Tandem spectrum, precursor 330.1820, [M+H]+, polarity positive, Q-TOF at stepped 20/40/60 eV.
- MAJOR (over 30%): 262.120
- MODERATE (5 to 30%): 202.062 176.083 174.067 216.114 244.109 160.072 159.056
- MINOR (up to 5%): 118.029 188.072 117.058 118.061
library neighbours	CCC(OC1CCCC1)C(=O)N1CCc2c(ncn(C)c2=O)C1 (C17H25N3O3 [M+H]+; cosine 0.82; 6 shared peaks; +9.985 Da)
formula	C18H23N3O3
fragments	262.120 C13H16N3O3+, 244.109 C13H14N3O2+, 216.114 C12H14N3O+, 202.062 C10H8N3O2+, 176.083 C9H10N3O+, 174.067 C9H8N3O+, 159.056 C9H7N2O+, 118.029 C7H4NO+
groups	amide; benzene ring
smiles	CCC(OC1CCCC1)C(=O)Nc1cccc(-c2nnc(C)o2)c1
